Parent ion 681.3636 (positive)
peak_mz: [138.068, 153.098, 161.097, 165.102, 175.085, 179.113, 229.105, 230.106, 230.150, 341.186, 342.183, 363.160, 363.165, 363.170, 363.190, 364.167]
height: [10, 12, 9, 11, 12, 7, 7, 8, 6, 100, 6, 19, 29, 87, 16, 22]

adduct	[2M+H]+
formula	C20H24N2O3
smiles	Cc1cc(C2CCCN2C(=O)C(C)Oc2ccc3c(c2)CCC3)no1
instrument	Bruker timsTOF Pro 2
collision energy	40 eV
ccs	257.1
